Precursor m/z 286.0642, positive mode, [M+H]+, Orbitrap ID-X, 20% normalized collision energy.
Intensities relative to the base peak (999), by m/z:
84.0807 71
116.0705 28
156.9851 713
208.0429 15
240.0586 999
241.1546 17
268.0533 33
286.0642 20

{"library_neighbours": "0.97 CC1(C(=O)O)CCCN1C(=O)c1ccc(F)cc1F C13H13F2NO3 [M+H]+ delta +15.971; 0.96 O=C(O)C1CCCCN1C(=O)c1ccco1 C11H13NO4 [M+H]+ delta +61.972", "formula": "C13H13ClFNO3", "smiles": "c1ccc(C(=O)NC2(C(=O)O)CCCC2)c(Cl)c1F"}
